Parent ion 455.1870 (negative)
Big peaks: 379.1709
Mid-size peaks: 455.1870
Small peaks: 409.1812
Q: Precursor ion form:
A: [M+HCOO]-
Q: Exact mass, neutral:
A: 410.1905
Q: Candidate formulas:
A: C22H32Cl2N2O (-0.9 ppm), C16H29F2N4O4P (-1.6 ppm), C22H28F2O5 (-4.1 ppm); 62 CHNOPSFCl formulas within 5 ppm
Q: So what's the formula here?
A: C22H28F2O5
Q: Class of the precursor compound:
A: Steroids and steroid derivatives / Hydroxysteroids
Q: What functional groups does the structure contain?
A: ketone; alcohol; steroid-type tetracycle
Q: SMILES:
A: C12(C)C=CC(=O)C=C1C(F)CC1C3CC(C)C(O)(C(=O)CO)C3(C)CC(O)C12F
Q: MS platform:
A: Orbitrap ID-X
Q: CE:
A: NCE 15%
